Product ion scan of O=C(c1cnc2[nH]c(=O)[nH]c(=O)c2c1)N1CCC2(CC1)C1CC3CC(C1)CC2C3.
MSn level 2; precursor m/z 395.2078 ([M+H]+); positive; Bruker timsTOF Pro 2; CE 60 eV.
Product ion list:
147.020  33 C7H3N2O2+; 162.031  2 C7H4N3O2+; 190.026  100 C8H4N3O3+; 206.191  8 C14H24N+; 395.209  6 C22H27N4O3+
